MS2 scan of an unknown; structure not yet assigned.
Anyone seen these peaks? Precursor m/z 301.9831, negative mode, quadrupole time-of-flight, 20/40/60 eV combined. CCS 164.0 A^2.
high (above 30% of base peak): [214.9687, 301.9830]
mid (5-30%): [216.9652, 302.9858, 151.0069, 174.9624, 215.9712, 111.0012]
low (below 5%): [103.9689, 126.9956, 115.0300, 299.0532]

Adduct [M-H]- -> M = 301.9831 + 1.0073 = 302.9904 Da
formula_candidates=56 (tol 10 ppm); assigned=C10H10ClN3O2S2; error=+0.3 ppm; rdbe=7
Fragment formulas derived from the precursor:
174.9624 C6H4ClO2S-, loss of C4H5N3S
111.0012 C6H4Cl-, loss of C4H5N3O2S2
Which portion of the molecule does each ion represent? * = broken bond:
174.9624 *S(=O)(=O)c1ccc(Cl)cc1
111.0012 *c1ccc(Cl)cc1
Formula C10H10ClN3O2S2 - structure CCc1nnc(NS(=O)(=O)c2ccc(Cl)cc2)s1.
